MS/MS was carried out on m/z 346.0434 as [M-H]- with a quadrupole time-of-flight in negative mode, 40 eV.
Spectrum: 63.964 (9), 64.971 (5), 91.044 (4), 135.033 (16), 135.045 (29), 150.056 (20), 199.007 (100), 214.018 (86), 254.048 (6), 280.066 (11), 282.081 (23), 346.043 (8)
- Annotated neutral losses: O2S (sulfur dioxide) to 282.081
- Determine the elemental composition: C13H17NO6S2
- Which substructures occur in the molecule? ester; methoxy; sulfonamide; benzene ring
- Can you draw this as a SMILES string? COC(=O)c1cccc(S(=O)(=O)NCC2CCS(=O)(=O)C2)c1
